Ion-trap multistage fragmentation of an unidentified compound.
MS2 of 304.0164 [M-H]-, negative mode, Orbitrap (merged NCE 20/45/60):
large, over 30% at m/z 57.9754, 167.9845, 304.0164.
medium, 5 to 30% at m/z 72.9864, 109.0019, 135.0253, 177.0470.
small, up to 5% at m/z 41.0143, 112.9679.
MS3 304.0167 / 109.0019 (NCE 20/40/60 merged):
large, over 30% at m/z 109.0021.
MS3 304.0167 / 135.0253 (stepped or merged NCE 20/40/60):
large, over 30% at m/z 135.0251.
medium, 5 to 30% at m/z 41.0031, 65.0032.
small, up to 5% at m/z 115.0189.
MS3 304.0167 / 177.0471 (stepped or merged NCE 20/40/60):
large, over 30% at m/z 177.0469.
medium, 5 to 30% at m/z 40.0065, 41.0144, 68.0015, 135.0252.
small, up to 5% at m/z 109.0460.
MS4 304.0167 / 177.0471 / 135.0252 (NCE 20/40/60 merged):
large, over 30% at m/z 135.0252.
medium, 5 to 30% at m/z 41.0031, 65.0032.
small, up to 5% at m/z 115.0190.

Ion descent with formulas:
C11H6F4N3OS-, minus C3H2F3N3S gives C8H4FO-
1. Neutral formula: C11H7F4N3OS
2. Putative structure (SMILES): O=C(Cc1ccc(F)cc1)Nc1nnc(C(F)(F)F)s1
